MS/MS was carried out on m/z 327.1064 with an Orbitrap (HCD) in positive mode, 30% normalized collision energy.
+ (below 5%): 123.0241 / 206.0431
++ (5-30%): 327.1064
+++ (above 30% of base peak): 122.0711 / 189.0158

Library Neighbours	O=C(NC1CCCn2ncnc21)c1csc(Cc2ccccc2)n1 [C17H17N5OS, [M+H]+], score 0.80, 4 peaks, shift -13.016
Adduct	[M+H]+
Formula	C14H13F3N4O2
Rdbe	9
Smiles	O=C(NC1CCCn2ncnc21)c1ccccc1OC(F)(F)F
